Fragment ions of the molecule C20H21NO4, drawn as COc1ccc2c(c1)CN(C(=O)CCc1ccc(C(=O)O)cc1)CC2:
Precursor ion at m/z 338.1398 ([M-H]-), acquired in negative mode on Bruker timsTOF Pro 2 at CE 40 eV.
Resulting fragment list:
MAJOR, > 30 %: 103.056 / 130.067 / 131.051 / 144.046 / 145.053 / 146.062
MODERATE, 5–30 %: 130.042 / 133.066
CCS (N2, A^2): 179.8
